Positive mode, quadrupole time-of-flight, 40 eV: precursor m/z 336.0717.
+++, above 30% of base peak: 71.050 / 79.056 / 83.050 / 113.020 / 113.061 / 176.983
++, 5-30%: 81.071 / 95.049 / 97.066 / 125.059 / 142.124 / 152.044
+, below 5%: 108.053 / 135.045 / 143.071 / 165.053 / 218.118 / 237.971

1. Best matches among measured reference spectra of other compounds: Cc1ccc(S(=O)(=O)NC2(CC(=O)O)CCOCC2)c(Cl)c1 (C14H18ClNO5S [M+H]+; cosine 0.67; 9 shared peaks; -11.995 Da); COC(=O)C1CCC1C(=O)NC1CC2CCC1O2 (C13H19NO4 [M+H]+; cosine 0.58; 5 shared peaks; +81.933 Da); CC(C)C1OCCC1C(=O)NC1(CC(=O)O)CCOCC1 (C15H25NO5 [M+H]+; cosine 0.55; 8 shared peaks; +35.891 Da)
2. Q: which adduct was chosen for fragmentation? [M+H]+
3. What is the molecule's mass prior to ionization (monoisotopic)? 335.0639
4. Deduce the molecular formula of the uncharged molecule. C13H15F2NO5S
5. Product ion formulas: 125.059 C7H9O2+; 113.061 C6H9O2+; 113.020 C6H3F2+; 97.066 C6H9O+; 95.049 C6H7O+; 83.050 C5H7O+; 81.071 C6H9+; 71.050 C4H7O+
6. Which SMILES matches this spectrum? O=C(O)CC1(NS(=O)(=O)c2ccc(F)c(F)c2)CCOCC1
